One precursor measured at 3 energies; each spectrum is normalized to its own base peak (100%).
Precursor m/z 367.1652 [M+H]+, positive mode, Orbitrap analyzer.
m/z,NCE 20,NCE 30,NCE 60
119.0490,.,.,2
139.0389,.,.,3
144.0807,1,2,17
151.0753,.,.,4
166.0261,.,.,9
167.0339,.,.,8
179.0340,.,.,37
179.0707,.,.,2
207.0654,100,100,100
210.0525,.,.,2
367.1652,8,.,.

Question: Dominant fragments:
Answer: 207.0654 C11H11O4+, 179.0340 C9H7O4+, 144.0807 C10H10N+
Question: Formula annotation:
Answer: C21H22N2O4
Question: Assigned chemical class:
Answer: Organoheterocyclic compounds / Indoles and derivatives
Question: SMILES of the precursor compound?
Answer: COc1cc2c(cc1C(=O)NCCc1c[nH]c3ccccc13)OCCCO2
